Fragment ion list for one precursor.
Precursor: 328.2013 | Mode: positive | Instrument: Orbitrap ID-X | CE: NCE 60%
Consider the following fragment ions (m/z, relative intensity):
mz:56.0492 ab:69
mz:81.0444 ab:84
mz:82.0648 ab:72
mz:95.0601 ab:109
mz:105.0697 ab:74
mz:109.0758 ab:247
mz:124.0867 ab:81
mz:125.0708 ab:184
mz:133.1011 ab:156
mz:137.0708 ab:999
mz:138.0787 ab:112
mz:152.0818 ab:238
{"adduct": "[M+H]+", "formula": "C19H25N3O2", "smiles": "C(CC(=O)NCc1cnc2n1CCOC2)c1ccc(C(C)C)cc1"}
